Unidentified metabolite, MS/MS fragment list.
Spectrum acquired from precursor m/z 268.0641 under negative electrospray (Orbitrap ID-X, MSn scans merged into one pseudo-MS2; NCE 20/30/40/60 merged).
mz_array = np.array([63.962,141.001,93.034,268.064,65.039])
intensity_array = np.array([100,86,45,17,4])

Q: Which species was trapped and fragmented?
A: [M-H]-
Q: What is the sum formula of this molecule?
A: C12H15NO4S
Q: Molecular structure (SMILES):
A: O=C(O)C1CCCCN1S(=O)(=O)c1ccccc1
